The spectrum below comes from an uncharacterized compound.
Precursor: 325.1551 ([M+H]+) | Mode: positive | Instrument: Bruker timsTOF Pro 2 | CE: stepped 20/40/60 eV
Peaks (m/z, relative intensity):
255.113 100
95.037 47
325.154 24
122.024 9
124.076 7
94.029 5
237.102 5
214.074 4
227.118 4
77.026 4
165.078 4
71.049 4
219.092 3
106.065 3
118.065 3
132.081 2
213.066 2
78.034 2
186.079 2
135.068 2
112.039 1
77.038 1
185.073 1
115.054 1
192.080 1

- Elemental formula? C19H20N2O3
- Putative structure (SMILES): C=CCN(C(=O)c1ccnc(OC2CCOC2)c1)c1ccccc1
